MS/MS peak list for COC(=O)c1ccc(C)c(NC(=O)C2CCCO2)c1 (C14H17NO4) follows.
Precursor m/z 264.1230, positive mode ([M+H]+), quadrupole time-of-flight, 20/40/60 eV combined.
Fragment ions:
m/z	Relative	label
71.050	933	C4H7O+
106.066	68	C7H8N+
107.074	59	C7H9N+
121.066	47	C8H9O+
134.061	101	C8H8NO+
166.087	361	C9H12NO2+
204.102	51	C12H14NO2+
232.098	999	C13H14NO3+
Collision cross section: 161.9
